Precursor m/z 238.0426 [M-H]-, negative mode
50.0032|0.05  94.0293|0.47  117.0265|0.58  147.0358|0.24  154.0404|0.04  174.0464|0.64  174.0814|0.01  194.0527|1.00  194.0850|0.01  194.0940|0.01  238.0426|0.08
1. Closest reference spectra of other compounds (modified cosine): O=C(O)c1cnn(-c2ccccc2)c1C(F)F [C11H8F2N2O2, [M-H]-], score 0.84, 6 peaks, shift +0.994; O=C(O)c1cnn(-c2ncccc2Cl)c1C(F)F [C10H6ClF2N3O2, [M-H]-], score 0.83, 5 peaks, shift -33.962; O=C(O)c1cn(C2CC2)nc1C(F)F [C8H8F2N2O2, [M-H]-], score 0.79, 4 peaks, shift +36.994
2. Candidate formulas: C5H8ClF2N7 (+0.4 ppm), C15H10ClN (-1.3 ppm), C7H14ClN3O2S (+1.5 ppm), C6H14N3O3PS (+2.2 ppm), C10H7F2N3O2 (-3.2 ppm); 6 CHNOPSFCl formulas within 5 ppm
3. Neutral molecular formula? C10H7F2N3O2
4. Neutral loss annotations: CO2 (carbon dioxide) to 194.0527
5. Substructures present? carboxylic acid; pyridine; pyrazole
6. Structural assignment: O=C(O)c1cnn(-c2ccncc2)c1C(F)F
7. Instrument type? Orbitrap ID-X
8. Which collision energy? 20% (normalized)
